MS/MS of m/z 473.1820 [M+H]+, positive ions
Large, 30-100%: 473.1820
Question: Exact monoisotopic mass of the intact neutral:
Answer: 472.1747
Question: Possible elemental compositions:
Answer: C26H24N4O5 (+0.1 ppm), C17H34FN4O4PS2 (+0.9 ppm), C21H33ClF3O4P (-2.1 ppm); 146 CHNOPSFCl formulas within 5 ppm
Question: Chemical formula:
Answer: C26H24N4O5
Question: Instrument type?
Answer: Orbitrap ID-X
Question: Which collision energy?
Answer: 20% (normalized)
